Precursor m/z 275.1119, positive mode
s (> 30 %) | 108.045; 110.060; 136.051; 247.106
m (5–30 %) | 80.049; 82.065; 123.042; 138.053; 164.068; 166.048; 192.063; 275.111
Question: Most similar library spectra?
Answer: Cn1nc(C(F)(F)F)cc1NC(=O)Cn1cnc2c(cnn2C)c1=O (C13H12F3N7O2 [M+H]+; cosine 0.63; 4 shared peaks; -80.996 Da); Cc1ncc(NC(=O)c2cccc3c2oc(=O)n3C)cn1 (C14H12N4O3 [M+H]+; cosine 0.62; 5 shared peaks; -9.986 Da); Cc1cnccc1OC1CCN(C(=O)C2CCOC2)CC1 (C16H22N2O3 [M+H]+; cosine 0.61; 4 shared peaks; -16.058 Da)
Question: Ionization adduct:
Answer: [M+H]+
Question: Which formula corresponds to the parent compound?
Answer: C11H13F3N4O
Question: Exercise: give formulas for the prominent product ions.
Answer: 166.048 C6H7F3NO+; 136.051 C6H6N3O+; 123.042 C5H6F3+; 82.065 C5H8N+; 80.049 C5H6N+
Question: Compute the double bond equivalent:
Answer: 6
Question: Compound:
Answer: 1-(prop-2-en-1-yl)-4-[(2S)-2-(trifluoromethyl)pyrrolidine-1-carbonyl]-1H-1,2,3-triazole
Question: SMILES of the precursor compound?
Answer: C=CCn1cc(C(=O)N2CCCC2C(F)(F)F)nn1
Question: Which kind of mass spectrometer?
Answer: Bruker timsTOF Pro 2
Question: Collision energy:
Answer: 20 eV
Question: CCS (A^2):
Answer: 154.6
